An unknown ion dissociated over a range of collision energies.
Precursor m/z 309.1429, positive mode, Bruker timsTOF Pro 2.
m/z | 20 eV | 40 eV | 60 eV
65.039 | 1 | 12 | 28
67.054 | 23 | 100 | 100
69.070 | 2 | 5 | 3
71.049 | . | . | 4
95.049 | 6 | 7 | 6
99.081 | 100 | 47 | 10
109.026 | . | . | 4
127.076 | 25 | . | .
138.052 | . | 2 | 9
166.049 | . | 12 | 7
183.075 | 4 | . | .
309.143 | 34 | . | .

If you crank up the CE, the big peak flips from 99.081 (C6H11O+) to 67.054 (C5H7+).
{"adduct": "[M+H]+", "fragments": "166.049 C6H7F3NO+, 127.076 C7H11O2+, 99.081 C6H11O+, 67.054 C5H7+", "formula": "C13H19F3N2O3", "smiles": "COCC1(C(=O)N2CC(C(N)=O)C(C(F)(F)F)C2)CCC1"}
